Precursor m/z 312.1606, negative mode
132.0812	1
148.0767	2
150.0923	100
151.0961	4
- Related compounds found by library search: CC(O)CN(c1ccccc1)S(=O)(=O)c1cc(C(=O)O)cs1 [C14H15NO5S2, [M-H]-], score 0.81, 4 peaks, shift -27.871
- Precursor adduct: [M-H]-
- Monoisotopic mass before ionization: 313.1678
- Determine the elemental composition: C19H23NO3
- Structure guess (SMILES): CC(CNC(=O)C1CC2C=CC1CC2)(C(=O)O)c1ccccc1
- MS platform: Bruker timsTOF Pro 2
- CE: 60 eV
- Collision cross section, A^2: 177.6
